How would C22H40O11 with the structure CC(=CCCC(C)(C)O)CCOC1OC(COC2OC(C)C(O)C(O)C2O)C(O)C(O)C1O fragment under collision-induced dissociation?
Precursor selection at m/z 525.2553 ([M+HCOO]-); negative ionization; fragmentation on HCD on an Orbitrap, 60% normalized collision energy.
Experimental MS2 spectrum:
* 44.9979[25] (CHO2-)
* 59.0135[100] (C2H3O2-)
* 69.0343[4] (C4H5O-)
* 71.0135[26] (C3H3O2-)
* 73.0292[46] (C3H5O2-)
* 85.0292[12] (C4H5O2-)
* 87.0085[12] (C3H3O3-)
* 87.0449[7] (C4H7O2-)
* 89.0241[13] (C3H5O3-)
* 101.0242[24] (C4H5O3-)
* 103.0396[4] (C4H7O3-)
* 113.0242[4] (C5H5O3-)
* 115.0398[17] (C5H7O3-)
* 125.0242[3] (C6H5O3-)
* 131.0348[15] (C5H7O4-)
* 143.0349[11] (C6H7O4-)
* 205.0705[3] (C8H13O6-)
